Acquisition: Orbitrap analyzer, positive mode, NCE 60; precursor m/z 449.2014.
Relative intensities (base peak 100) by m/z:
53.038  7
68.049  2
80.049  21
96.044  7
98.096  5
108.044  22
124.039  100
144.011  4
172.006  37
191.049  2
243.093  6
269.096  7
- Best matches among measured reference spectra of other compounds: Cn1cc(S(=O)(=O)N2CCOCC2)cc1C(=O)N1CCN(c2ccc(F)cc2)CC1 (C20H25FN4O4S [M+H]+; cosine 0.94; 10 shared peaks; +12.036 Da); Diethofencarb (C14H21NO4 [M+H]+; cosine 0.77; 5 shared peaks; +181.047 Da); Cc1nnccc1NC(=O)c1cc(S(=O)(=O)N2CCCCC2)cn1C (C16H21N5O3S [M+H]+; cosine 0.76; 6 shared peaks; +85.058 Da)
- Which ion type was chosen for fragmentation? [M+H]+
- Assigned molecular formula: C22H29FN4O3S
- Name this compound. 1-(2-FLUOROPHENYL)-4-{1-METHYL-4-[(4-METHYLPIPERIDIN-1-YL)SULFONYL]-1H-PYRROLE-2-CARBONYL}PIPERAZINE
- Report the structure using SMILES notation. CC1CCN(S(=O)(=O)c2cc(C(=O)N3CCN(c4ccccc4F)CC3)n(C)c2)CC1
